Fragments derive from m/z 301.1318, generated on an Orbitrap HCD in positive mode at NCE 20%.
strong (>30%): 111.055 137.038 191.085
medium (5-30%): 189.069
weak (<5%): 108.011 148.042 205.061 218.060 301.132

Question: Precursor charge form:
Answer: [M+H]+
Question: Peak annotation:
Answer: 191.085 C7H15N2O2S+, 189.069 C7H13N2O2S+, 148.042 C5H10NO2S+, 137.038 C3H9N2O2S+, 111.055 C5H7N2O+, 108.011 C2H6NO2S+
Question: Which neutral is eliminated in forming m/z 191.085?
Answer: C5H6N2O
Question: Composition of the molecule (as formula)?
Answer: C12H20N4O3S
Question: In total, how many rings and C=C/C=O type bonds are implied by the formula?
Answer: 5
Question: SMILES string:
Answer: Cc1cnc(OC2CCN(S(=O)(=O)N(C)C)CC2)nc1
